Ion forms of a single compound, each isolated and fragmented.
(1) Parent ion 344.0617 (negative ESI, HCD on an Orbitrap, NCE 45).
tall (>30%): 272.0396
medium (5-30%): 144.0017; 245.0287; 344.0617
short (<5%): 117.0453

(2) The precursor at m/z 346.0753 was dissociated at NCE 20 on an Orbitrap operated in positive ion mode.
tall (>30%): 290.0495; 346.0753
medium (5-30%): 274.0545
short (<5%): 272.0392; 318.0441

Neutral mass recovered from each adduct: 345.0690 from 344.0617 as [M-H]-, 345.0680 from 346.0753 as [M+H]+.
Formula: C17H13ClFN3O2
Fragments: from the [M+H]+ precursor, 290.0495 C14H10ClFN3O+; 274.0545 C14H10ClFN3+; 272.0392 C14H8ClFN3+
Smiles: CCOC(=O)c1nc(Nc2ccc(F)c(Cl)c2)c2ccccc2n1
